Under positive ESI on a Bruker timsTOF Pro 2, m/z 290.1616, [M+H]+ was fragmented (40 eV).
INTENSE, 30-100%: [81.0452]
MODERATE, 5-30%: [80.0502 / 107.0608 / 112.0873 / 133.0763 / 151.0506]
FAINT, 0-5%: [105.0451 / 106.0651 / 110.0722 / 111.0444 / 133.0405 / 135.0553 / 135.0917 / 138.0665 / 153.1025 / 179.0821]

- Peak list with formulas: 151.0506 C7H7N2O2+, 107.0608 C6H7N2+, 81.0452 C4H5N2+
- Which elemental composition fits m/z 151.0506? C7H7N2O2+
- Proposed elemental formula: C14H19N5O2
- How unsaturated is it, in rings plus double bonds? 8
- Structural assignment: c1[nH]ncc1C1OCCCC1C(=O)N(C)Cc1cc[nH]n1
- Compound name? (2R,3R)-N-methyl-N-[(1H-pyrazol-3-yl)methyl]-2-(1H-pyrazol-4-yl)oxane-3-carboxamide
